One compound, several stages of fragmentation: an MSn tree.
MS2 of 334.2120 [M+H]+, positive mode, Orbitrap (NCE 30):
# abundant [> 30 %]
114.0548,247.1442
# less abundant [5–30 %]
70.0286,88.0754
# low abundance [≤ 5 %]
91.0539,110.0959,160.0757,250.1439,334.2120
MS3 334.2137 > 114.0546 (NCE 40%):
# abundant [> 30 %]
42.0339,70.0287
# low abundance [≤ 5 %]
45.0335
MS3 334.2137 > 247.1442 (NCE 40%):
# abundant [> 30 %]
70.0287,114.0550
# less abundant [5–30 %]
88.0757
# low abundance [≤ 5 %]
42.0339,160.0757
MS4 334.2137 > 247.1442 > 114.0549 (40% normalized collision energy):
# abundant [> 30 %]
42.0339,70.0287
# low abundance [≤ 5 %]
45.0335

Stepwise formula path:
C18H28N3O3+ -(C13H20N2O)-> C5H8NO2+
C18H28N3O3+ -(C4H9NO)-> C14H19N2O2+ -(C9H11N)-> C5H8NO2+
Question: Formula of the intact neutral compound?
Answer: C18H27N3O3
Question: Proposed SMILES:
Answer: Cc1cccc(C(CNC(=O)N2CCOCC2)N2CCOCC2)c1
